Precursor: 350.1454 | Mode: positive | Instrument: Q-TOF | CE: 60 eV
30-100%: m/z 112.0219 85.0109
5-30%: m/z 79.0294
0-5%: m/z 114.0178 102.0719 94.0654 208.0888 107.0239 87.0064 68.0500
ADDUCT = [M+H]+
NEUTRAL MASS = 349.1373
CANDIDATE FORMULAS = C16H20FN5OS (+2.5 ppm), C15H25ClFN3OS (-2.8 ppm), C13H24FN5OS2 (-7.2 ppm); 62 CHNOPSFCl formulas within 10 ppm
FORMULA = C16H20FN5OS
SMILES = Cc1ncsc1CN1CC(F)CC1CN(C)C(=O)c1cnccn1
